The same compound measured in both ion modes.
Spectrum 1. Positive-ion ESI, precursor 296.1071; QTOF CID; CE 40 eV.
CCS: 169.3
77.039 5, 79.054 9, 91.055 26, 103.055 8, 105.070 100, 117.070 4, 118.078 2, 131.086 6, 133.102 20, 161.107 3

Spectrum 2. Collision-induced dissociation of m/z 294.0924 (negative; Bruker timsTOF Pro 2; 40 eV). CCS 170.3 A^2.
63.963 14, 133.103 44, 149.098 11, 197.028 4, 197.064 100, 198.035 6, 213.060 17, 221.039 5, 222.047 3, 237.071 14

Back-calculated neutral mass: 295.0998 from 296.1071 as [M+H]+, 295.0997 from 294.0924 as [M-H]-.
{"formula": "C13H17N3O3S", "fragments": "from the [M-H]- precursor, 197.064 C10H13O2S-; 133.103 C10H13-; 63.963 O2S-", "smiles": "S(=O)(=O)(Nc1nonc1C)c1ccc(CC)c(CC)c1", "name": "3,4-diethyl-N-(4-methyl-1,2,5-oxadiazol-3-yl)benzene-1-sulfonamide"}
